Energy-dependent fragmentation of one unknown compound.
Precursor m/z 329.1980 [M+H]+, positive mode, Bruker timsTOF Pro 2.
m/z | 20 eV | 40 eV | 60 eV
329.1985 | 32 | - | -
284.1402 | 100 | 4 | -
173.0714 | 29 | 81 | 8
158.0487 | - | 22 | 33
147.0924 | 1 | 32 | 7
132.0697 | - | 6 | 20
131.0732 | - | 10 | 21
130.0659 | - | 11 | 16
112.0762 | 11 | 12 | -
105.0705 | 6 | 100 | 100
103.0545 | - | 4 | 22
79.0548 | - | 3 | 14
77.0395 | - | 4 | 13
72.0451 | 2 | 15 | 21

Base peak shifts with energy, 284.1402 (C16H18N3O2+) first, then 105.0705 (C8H9+) at the top of the ramp.
- Which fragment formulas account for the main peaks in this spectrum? 284.1402 C16H18N3O2+; 173.0714 C10H9N2O+; 158.0487 C9H6N2O+; 147.0924 C9H11N2+; 132.0697 C8H8N2+; 112.0762 C6H10NO+; 105.0705 C8H9+; 103.0545 C8H7+
- what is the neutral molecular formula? C18H24N4O2
- SMILES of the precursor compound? Cc1ccccc1Cc1noc(C2CCN(C(=O)N(C)C)CC2)n1
